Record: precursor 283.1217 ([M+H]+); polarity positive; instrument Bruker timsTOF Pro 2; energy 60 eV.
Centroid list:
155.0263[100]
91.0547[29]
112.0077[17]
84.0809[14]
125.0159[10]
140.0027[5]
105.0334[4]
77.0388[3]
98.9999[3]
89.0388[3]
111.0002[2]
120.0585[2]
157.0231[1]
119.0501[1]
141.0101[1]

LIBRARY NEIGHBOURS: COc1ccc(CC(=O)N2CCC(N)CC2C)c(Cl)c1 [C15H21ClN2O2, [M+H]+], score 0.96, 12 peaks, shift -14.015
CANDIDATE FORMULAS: C11H22O6S (+2.5 ppm), C10H12F2N8 (-3.1 ppm), C14H19ClN2O2 (+3.3 ppm); 27 CHNOPSFCl formulas within 10 ppm
FORMULA: C14H19ClN2O2
FRAGMENTS: 155.0263 C8H8ClO+; 140.0027 C7H5ClO+; 125.0159 C7H6Cl+; 112.0077 C6H5Cl+; 105.0334 C7H5O+; 91.0547 C7H7+; 84.0809 C5H10N+; 77.0388 C6H5+
RDBE: 6
GROUPS: amide; methoxy; primary amine; benzene ring; pyrrolidine; aryl chloride
SMILES: COc1ccc(CC(=O)N2CCCC2CN)c(Cl)c1
NAME: 1-[2-(aminomethyl)pyrrolidin-1-yl]-2-(2-chloro-4-methoxyphenyl)ethan-1-one
